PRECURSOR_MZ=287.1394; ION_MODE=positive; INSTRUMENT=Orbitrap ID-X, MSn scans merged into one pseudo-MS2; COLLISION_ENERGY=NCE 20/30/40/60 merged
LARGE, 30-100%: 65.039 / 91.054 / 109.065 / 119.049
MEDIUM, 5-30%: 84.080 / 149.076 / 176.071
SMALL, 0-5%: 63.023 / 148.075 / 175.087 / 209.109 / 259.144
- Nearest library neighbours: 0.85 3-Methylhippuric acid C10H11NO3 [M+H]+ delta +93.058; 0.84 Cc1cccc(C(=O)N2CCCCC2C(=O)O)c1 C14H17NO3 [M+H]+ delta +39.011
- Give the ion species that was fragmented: [M+H-H2O]+
- Neutral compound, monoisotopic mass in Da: 304.1423
- Formula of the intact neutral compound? C16H20N2O4
- Suggested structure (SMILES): C(NC(=O)c1cccc(C)c1)C(=O)NCC1(C(=O)O)CCC1
